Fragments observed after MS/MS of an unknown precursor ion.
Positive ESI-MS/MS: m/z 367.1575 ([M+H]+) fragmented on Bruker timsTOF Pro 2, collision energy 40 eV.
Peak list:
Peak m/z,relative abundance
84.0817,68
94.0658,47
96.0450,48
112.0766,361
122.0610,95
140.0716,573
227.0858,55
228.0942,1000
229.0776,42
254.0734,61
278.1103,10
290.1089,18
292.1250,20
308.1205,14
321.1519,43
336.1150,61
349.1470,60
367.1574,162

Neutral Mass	366.1492
Precursor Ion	C20H20FN4O2+
Diagnostic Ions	84.0817 = tetrahydropyridinium (piperidine type)
Formula	C20H19FN4O2
Smiles	CN1CCC(C(=O)Nc2ccc(-c3nc4cc(F)ccc4[nH]3)cc2)CC1=O
